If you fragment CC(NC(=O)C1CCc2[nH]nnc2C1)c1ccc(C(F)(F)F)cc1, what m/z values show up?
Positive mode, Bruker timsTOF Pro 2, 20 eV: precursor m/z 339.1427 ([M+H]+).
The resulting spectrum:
S [30-100%]: [94.0656 [C6H8N+], 139.0870, 173.0576 [C9H8F3+], 339.1431 [C16H18F3N4O+]]
M [5-30%]: [96.0814 [C6H10N+], 122.0606, 153.0515 [C9H7F2+], 170.0780 [C9H10F2N+], 291.1308, 311.1370, 319.1372 [C16H17F2N4O+]]
W [0-5%]: [167.0929 [C7H11N4O+]]
Collision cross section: 176.3
